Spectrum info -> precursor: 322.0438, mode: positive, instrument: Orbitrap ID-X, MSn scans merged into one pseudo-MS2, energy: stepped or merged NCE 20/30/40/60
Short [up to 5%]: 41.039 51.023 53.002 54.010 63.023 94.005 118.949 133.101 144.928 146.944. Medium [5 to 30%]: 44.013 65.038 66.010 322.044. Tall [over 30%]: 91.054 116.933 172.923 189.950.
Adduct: [M+H]+
Formula: C15H16BrNO2
Smiles: CC(CCc1ccccc1)NC(=O)c1ccc(Br)o1
